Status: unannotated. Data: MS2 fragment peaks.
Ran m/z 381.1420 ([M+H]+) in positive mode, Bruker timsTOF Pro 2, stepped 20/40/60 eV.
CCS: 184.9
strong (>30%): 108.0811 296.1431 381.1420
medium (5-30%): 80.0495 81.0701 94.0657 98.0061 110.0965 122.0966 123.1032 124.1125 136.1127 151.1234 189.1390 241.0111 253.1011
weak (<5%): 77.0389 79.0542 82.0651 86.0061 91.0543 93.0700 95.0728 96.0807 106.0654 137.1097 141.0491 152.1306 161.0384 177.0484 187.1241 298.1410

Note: [M+H]+ assumed; M = 381.1420 - 1.0073 = 380.1347 Da.
Elemental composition C17H24N4O2S2 (+1.7 ppm, RDBE 8), picked from 128 formulas within 10 ppm.
Breaking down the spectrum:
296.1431 C14H22N3O2S+, loss of C3H3NS
253.1011 C12H17N2O2S+, loss of C5H8N2S
136.1127 C9H14N+, loss of C8H11N3O2S2
124.1125 C8H14N+, loss of C9H11N3O2S2
110.0965 C7H12N+, loss of C10H13N3O2S2
108.0811 C7H10N+, loss of C10H15N3O2S2
98.0061 C4H4NS+, loss of C13H21N3O2S
Interpreted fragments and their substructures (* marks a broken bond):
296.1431 *CN(C)C1CC12CCN(S(=O)(=O)CC1(C#N)CC1)CC2
253.1011 *C1CC12CCN(S(=O)(=O)CC1(C#N)CC1)CC2
110.0965 *C1CC12CCN(*)CC2
108.0811 *C1CC12CCN(*)CC2
Output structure CN(Cc1nccs1)C1CC12CCN(S(=O)(=O)CC1(C#N)CC1)CC2, formula C17H24N4O2S2.
